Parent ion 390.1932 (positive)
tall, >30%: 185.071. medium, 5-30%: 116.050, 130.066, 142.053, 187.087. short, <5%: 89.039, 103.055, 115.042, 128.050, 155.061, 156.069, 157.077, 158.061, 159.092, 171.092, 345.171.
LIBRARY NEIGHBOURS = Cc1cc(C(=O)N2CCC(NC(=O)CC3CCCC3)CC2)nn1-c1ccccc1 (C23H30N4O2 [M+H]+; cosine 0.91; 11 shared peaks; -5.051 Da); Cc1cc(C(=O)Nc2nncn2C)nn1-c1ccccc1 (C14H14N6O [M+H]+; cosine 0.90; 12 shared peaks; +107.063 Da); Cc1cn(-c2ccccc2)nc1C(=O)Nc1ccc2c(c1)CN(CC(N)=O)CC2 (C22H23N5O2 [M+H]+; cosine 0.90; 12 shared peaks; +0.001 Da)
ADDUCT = [M+H]+
CANDIDATE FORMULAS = C17H26F3N5S (-0.5 ppm), C15H29F2NO8 (-0.5 ppm), C22H23N5O2 (+1.9 ppm), C14H30ClF2N5OS (+8.1 ppm); 77 CHNOPSFCl formulas within 10 ppm
FORMULA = C22H23N5O2
FRAGMENTS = 187.087 C11H11N2O+; 185.071 C11H9N2O+; 142.053 C9H6N2+; 130.066 C9H8N+; 116.050 C8H6N+
GROUPS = amide, tertiary amine, benzene ring, pyrazole
SMILES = Cc1cc(C(=O)Nc2ccc3c(c2)CN(CC(N)=O)CC3)nn1-c1ccccc1
INSTRUMENT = Bruker timsTOF Pro 2
COLLISION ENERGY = 60 eV
CCS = 212.1
